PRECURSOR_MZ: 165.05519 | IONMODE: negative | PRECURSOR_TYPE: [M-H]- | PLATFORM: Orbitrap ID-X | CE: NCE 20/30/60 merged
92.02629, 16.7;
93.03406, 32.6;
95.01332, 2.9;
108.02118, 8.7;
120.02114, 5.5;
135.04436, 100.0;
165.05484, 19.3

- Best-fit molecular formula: C9H10O3
- Annotated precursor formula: C9H9O3-
- Main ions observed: 135.04436 C8H7O2-, 120.02114 C7H4O2-, 93.03406 C6H5O-, 92.02629 C6H4O-
- What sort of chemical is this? Organic oxygen compounds > Organooxygen compounds
- What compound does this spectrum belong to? 3,4'-Dihydroxypropiophenone
- Propose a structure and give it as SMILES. O=C(CCO)c1ccc(O)cc1
